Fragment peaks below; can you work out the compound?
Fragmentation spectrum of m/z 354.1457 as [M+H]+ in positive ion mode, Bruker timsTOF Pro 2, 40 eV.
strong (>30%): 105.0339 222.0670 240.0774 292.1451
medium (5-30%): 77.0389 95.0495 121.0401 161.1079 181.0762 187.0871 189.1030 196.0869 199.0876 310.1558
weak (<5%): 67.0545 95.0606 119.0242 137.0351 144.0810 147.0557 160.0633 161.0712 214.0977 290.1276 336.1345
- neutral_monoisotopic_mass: 353.1376
- what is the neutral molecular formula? C19H19N3O4
- Determine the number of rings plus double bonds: 12
- Functional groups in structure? carboxylic acid, amide, benzene ring, pyridine
- Molecular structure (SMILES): O=C(Nc1ccc(NC(=O)C2(C(=O)O)CCCC2)cn1)c1ccccc1
